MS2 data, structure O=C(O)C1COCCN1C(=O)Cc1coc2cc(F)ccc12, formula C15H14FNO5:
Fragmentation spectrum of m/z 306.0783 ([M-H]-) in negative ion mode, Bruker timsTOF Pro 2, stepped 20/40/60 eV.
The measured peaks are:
99.024 41 | 119.031 99 | 130.051 999 | 147.025 207 | 149.041 530 | 175.021 295 | 193.031 469 | 262.089 132 | 306.079 78
Ion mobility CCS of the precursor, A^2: 169.7
